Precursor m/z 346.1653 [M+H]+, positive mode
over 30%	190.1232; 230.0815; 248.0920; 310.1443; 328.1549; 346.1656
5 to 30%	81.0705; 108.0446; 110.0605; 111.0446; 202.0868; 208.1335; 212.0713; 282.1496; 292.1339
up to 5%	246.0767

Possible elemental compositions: C19H23NO5 (+1.2 ppm), C23H23NS (+8.4 ppm), C12H23F4N5S (-8.7 ppm), C15H19N7O3 (+8.9 ppm); 50 CHNOPSFCl formulas within 10 ppm
Anyone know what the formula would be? C19H23NO5
Suggested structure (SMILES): O=C(O)C1(C(=O)Nc2ccc(OC3CCCCC3O)cc2)CC=CC1
Instrument: Bruker timsTOF Pro 2
Energy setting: 20 eV
CCS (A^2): 191.6
